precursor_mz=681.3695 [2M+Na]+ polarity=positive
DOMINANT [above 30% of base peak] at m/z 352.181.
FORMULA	C19H24FN3O
INSTRUMENT	Bruker timsTOF Pro 2
COLLISION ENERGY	40 eV
CCS	253.5
